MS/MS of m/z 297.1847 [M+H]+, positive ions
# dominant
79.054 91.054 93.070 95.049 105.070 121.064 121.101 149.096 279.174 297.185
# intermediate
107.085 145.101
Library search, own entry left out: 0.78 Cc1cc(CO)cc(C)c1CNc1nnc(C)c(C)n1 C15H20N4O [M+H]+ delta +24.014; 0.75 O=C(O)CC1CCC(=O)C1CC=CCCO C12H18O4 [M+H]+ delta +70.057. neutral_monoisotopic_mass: 296.1776. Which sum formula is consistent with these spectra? C20H24O2. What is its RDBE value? 9. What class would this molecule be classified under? Lipids and lipid-like molecules > Steroids and steroid derivatives > Androstane steroids. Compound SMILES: C=C1CC2C(CCC3(C)C(=O)CCC23)C2(C)C=CC(=O)C=C12. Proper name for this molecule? Exemestane. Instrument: Orbitrap ID-X, MSn scans merged into one pseudo-MS2. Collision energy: merged NCE 20/30/40/60.
